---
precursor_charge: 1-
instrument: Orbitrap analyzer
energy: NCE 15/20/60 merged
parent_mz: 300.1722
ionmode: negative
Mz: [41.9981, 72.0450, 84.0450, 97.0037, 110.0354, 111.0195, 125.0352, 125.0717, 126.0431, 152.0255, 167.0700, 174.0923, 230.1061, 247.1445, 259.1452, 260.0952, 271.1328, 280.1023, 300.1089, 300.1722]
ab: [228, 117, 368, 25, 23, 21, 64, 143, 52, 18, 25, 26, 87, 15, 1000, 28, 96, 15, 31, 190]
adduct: [M-H]-
formula: C17H23N3O2
smiles: CCc1onc(C)c1NC(=O)NC(C)c1cc(C)cc(C)c1
